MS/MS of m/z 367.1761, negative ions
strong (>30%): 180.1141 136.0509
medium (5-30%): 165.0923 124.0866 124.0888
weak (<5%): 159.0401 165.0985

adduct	[M-H]-
candidate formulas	C18H23F3N4O (+2.7 ppm), C17H34Cl2N2S (+3.8 ppm), C15H24N6O5 (+6.9 ppm); 58 CHNOPSFCl formulas within 10 ppm
formula	C18H23F3N4O
name	2-[methyl({[4-(trifluoromethyl)phenyl]methyl})amino]-N-(1,3,5-trimethyl-1H-pyrazol-4-yl)propanamide
smiles	Cc1nn(C)c(C)c1NC(=O)C(C)N(C)Cc1ccc(C(F)(F)F)cc1
instrument	Bruker timsTOF Pro 2
collision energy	40 eV
ccs	192.2
